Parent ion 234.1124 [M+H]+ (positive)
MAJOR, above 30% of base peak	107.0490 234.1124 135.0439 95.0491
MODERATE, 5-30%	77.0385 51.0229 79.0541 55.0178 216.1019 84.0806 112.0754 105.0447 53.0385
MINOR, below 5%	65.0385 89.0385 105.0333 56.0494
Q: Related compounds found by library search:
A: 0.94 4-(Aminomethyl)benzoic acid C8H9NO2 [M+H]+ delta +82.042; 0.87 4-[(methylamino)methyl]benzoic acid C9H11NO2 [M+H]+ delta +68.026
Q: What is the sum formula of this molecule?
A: C13H15NO3
Q: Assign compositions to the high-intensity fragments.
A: 216.1019 C13H14NO2+; 135.0439 C8H7O2+; 107.0490 C7H7O+; 95.0491 C6H7O+; 79.0541 C6H7+; 77.0385 C6H5+; 55.0178 C3H3O+; 51.0229 C4H3+
Q: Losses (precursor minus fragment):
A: H2O (water) to 216.1019
Q: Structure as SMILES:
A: O=C(O)c1ccc(CN2CCCCC2=O)cc1
Q: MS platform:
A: Orbitrap ID-X, MSn scans merged into one pseudo-MS2
Q: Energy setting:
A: stepped or merged NCE 20/30/40/45/60
